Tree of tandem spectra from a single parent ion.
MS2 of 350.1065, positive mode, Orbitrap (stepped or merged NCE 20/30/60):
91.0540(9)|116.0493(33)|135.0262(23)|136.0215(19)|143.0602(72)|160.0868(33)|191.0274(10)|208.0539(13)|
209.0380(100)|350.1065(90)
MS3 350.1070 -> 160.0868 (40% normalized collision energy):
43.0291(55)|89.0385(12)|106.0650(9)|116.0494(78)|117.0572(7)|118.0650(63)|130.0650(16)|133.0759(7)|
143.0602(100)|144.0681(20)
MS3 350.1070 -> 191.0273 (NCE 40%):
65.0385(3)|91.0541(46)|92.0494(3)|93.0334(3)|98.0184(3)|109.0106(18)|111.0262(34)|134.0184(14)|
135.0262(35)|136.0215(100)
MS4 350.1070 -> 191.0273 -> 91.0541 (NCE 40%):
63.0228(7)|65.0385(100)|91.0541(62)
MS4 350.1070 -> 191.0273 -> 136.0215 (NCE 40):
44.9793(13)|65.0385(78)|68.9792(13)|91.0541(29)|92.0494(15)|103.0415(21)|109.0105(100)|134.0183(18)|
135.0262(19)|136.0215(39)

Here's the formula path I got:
C18H16N5OS+ -(C9H6N2OS)-> C9H10N3+
C18H16N5OS+ -(C9H9N3)-> C9H7N2OS+ -(C2HNO)-> C7H6NS+
ADDUCT	[M+H]+
FORMULA	C18H15N5OS
NAME	N'-(1H-indol-3-ylmethylene)-3-(5-methyl-2-thienyl)-1H-pyrazole-5-carbohydrazide
SMILES	Cc1ccc(-c2cc(C(=O)NN=Cc3c[nH]c4ccccc34)n[nH]2)s1
